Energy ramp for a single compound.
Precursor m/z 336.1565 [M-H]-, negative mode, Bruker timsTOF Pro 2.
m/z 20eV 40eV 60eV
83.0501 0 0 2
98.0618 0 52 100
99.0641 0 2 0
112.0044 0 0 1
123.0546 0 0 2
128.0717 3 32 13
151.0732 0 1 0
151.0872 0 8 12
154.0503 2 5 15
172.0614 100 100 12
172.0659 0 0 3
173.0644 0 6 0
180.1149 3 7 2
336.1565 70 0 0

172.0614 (C7H10NO4-) rules the low-energy spectrum, and 98.0618 (C5H8NO-) rules the high-energy one.
{"fragments": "172.0614 C7H10NO4-, 154.0503 C7H8NO3-, 151.0872 C8H11N2O-, 128.0717 C6H10NO2-, 98.0618 C5H8NO-", "formula": "C16H23N3O5", "smiles": "CCc1n[nH]c(=O)c(CNC(=O)C2CC(C)C(C(=O)O)O2)c1CC"}
